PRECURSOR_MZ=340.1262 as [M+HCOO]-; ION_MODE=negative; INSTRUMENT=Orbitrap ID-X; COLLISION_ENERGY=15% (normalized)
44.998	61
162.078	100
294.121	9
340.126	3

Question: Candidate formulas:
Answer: C12H17N5O4 (-0.2 ppm), C10H19F2N5OS (+0.5 ppm), C11H21NO8 (+4.3 ppm); 10 CHNOPSFCl formulas within 5 ppm
Question: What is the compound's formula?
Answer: C12H17N5O4
Question: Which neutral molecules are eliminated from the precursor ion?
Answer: CH2O2 (formic acid from the adduct) to 294.121
Question: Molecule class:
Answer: Nucleosides, nucleotides, and analogues > Purine nucleosides
Question: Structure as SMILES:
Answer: CN(C)c1ncnc2c1ncn2C1OC(CO)C(O)C1O
Question: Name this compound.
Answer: N6,N6-Dimethyladenosine
